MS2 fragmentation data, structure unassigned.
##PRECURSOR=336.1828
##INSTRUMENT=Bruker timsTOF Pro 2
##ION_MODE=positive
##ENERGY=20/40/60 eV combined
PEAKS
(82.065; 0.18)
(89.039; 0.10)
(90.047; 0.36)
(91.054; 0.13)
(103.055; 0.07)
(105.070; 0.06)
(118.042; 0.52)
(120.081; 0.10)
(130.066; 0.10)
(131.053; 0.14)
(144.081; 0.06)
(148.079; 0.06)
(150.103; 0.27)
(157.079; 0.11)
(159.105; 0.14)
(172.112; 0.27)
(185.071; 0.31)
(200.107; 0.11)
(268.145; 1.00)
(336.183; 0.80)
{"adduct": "[M+H]+", "neutral_mass": "335.1746", "precursor_ion": "C19H22N5O+", "fragments": "268.145 C16H18N3O+; 118.042 C6H4N3+; 90.047 C7H6+", "diagnostic_ions": "91.054 = benzyl/tropylium", "formula": "C19H21N5O", "rdbe": "12", "groups": "amide; benzene ring; pyrrolidine; imidazole; pyrazole", "smiles": "O=C(c1ccc(Cn2ccnc2)cc1)N1CCCC1Cn1cccn1", "name": "1-[(1-{4-[(1H-imidazol-1-yl)methyl]benzoyl}pyrrolidin-2-yl)methyl]-1H-pyrazole"}
